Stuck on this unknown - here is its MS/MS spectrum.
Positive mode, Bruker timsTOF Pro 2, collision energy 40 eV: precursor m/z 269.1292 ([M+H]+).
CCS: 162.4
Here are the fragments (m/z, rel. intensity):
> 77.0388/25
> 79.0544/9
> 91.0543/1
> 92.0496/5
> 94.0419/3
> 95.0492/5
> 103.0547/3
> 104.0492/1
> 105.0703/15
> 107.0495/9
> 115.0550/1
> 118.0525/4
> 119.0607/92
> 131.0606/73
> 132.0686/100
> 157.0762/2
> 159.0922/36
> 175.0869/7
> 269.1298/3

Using [M+H]+, the arithmetic 269.1292 - 1.0073 gives 268.1219 Da for M.
formula_candidates=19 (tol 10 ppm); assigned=C16H16N2O2; error=+2.8 ppm; rdbe=10
Here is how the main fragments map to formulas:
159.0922 C10H11N2+, loss of C6H6O2
132.0686 C8H8N2+, loss of C8H9O2
131.0606 C8H7N2+, loss of C8H10O2
119.0607 C7H7N2+, loss of C9H10O2
77.0388 C6H5+, loss of C10H12N2O2; phenyl
Fragment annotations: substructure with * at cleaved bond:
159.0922 *CC(*)Cn1cnc2ccccc21
132.0686 *Cn1cnc2ccccc21
131.0606 *Cn1cnc2ccccc21
119.0607 *n1cnc2ccccc21
Answer: C16H16N2O2, OC(COc1ccccc1)Cn1cnc2ccccc21
Exact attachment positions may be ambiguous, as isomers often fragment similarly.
